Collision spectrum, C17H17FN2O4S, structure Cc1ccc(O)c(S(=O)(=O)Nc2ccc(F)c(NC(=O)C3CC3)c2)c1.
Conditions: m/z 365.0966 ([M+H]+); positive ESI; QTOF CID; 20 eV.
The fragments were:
126.060 11
194.086 100
257.040 6 = C10H10FN2O3S+
297.071 6 = C13H14FN2O3S+
365.097 6 = C17H18FN2O4S+
